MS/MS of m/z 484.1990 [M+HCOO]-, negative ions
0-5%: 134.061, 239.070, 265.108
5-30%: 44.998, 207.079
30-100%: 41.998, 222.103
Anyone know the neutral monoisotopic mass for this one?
439.2008
Give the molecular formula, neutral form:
C26H25N5O2
Key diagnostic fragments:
41.998 = cyanate
Deduced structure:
CC(=O)N1CCC(NC(=O)c2cc(-c3ccccc3)nc3c2c(C)nn3C)c2ccccc21
Instrument:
Orbitrap ID-X
Collision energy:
60% (normalized)
